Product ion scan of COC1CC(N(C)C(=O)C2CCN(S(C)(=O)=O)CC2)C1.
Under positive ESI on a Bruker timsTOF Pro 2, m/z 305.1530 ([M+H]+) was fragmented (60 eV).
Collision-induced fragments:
(84.081 100), (82.066 25), (85.065 12), (83.073 7),
(68.050 6), (108.012 5), (78.985 4), (81.046 2),
(80.050 2)
CCS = 169.1
